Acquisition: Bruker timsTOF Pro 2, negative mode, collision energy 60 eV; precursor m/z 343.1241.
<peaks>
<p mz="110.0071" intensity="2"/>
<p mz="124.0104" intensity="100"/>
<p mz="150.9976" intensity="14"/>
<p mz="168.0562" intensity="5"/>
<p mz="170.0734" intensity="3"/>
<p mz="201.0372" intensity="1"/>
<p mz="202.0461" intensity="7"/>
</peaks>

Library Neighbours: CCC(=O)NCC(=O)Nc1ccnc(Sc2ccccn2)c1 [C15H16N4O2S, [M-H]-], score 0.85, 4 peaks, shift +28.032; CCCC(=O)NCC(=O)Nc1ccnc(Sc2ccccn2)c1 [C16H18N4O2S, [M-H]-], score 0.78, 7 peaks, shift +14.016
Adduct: [M-H]-
Neutral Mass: 344.1307
Candidate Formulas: C17H20N4O2S (+2.0 ppm), C14H26F2O3S2 (+6.5 ppm), C16H25Cl2F3 (+8.2 ppm); 73 CHNOPSFCl formulas within 10 ppm
Formula: C17H20N4O2S
Fragments: 202.0461 C10H8N3S-; 150.9976 C6H3N2OS-; 124.0104 C5H4N2S-
Smiles: CCC(C)C(=O)NCC(=O)Nc1ccnc(Sc2ccccn2)c1
Name: 2-methyl-N-({[2-(pyridin-2-ylsulfanyl)pyridin-4-yl]carbamoyl}methyl)butanamide
